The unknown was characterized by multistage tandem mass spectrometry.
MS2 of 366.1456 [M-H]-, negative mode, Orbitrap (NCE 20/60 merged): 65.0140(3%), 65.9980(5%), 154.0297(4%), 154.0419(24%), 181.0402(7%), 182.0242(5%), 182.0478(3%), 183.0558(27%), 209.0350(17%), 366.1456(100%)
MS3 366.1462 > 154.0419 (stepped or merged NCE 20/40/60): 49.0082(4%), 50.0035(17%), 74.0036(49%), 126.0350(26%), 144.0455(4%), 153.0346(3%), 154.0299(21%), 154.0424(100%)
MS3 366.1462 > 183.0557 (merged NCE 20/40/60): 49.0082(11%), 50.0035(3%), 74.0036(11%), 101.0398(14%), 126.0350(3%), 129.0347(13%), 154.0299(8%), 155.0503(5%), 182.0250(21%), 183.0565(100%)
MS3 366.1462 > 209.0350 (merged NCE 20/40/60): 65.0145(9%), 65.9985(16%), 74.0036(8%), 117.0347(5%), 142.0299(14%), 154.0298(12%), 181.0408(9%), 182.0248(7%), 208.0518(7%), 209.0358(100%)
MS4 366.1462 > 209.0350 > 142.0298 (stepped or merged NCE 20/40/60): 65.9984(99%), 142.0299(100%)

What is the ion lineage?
C20H20N3O4- -(C11H16O4)-> C9H4N3-
C20H20N3O4- -(C9H13NO3)-> C11H7N2O-
C20H20N3O4- -(C8H15NO2)-> C12H5N2O2-
Question: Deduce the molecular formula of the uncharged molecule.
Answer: C20H21N3O4
Question: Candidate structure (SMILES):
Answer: O=C(c1cn[nH]c1-c1cc2ccccc2o1)N1CCOC2(CCCOC2)C1
